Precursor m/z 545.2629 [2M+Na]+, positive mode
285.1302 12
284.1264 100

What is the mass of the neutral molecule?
261.1365
Neutral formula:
C15H19NO3
Formula, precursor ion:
C30H38N2NaO6+
Annotated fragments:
284.1264 C15H19NNaO3+
Hydrogen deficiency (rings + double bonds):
7
Instrument:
Bruker timsTOF Pro 2
Which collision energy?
20/40/60 eV combined
Collision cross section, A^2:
230.8
